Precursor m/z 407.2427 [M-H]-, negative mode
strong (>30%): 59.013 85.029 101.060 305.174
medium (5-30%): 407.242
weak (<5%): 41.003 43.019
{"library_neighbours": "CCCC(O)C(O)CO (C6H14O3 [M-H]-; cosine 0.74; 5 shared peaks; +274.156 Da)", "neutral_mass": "408.2512", "formula": "C23H36O6", "diagnostic_ions": "59.013 = acetate or sugar cross-ring ion", "class": "Medium-chain hydroxy acids and derivatives", "name": "Mevinic acid", "smiles": "CCC(C)C(=O)OC1CCC=C2C=CC(C)C(CCC(O)CC(O)CC(=O)O)C21", "reported_from": "Penicillium javanicum, Penicillium citrinum", "instrument": "Orbitrap ID-X", "collision_energy": "NCE 30"}
